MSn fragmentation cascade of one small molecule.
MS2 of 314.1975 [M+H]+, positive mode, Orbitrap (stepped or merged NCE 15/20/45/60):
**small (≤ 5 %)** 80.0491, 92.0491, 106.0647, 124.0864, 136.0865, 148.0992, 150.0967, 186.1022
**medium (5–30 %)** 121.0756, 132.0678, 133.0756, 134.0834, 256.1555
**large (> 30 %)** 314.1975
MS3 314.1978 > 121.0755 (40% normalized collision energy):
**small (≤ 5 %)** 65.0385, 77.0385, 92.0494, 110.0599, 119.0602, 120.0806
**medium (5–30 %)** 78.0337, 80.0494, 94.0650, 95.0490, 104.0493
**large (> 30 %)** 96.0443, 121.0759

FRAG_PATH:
C17H24N5O+ -(C10H15N3O)-> C7H9N2+
Proposed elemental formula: C17H23N5O. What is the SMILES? Cc1cnc(NCc2ccnc(N3CCOC(C)C3)c2)nc1C.
